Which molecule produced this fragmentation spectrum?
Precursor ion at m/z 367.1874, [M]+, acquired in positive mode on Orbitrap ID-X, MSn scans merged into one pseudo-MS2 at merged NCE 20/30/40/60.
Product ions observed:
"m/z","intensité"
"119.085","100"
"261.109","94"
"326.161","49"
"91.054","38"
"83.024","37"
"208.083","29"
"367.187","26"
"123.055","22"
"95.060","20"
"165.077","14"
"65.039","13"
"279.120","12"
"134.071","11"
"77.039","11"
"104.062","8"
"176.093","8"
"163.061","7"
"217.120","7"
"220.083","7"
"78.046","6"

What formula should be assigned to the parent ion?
C19H23N6O2+
Major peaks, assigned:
326.161 C17H20N5O2+, 261.109 C11H13N6O2+, 119.085 C9H11+
Looking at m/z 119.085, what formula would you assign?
C9H11+
Neutral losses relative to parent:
C2H3N (acetonitrile) to 326.161
Which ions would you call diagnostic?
91.054 = benzyl/tropylium, 77.039 = phenyl
Q: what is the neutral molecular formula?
C19H23N6O2+
Functional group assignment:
imide; urea; guanidine; benzene ring
What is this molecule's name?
7-[(2,5-dimethylphenyl)methyl]-3,4,9-trimethyl-5,7,9-trihydro-1H,4H-1,2,4-tria zino[4,3-h]purine-6,8-dione
Report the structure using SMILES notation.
CC1=NNC2=[N+](C1C)C1C(=O)N(Cc3cc(C)ccc3C)C(=O)N(C)C1=N2
